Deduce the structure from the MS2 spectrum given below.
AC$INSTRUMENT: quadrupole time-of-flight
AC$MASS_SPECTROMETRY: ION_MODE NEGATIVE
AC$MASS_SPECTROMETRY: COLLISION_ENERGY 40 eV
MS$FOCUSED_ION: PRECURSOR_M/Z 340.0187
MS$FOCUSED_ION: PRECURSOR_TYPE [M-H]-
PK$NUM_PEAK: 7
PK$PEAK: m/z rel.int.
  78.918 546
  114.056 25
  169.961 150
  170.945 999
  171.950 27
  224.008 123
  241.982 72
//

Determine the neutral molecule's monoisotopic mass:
341.0263
Precursor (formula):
C14H15BrNO4-
Key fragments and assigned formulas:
241.982 C9H9BrNO2-, 224.008 C10H11BrN-, 170.945 C6H4BrO-, 78.918 Br-
Annotation, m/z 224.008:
C10H11BrN-
Loss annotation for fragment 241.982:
C5H6O2
Marker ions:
78.918 = bromide
Molecular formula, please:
C14H16BrNO4
Count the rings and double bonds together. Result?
7
Groups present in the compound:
carboxylic acid; amide; benzene ring; pyrrolidine; aryl bromide
Proposed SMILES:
CC(Oc1cccc(Br)c1)C(=O)N1CCC(C(=O)O)C1
